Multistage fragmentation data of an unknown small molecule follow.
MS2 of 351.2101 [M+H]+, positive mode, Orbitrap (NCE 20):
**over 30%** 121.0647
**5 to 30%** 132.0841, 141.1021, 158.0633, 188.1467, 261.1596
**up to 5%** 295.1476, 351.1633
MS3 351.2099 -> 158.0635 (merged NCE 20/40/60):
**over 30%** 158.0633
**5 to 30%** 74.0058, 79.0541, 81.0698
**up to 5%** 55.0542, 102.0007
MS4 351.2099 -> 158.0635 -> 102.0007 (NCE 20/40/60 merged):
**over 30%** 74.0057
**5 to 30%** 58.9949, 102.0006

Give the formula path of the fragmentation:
C19H31N2O2S+ -(C12H19NO)-> C7H12NOS+ -(C4H8)-> C3H4NOS+
formula: C19H30N2O2S
smiles: COc1ccc(CNC(=O)N2CCCCC2CSC(C)(C)C)cc1
